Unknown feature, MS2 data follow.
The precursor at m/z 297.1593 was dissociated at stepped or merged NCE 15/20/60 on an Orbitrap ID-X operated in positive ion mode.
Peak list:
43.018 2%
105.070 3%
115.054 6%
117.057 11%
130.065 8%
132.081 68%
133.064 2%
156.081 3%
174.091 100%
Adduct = [M+H]+
Neutral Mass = 296.1525
Formula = C18H20N2O2
Rdbe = 10
Groups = amide, phenol, secondary amine, benzene ring
Smiles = c1(CNC2CCN(C(C)=O)c3ccccc32)cccc(O)c1
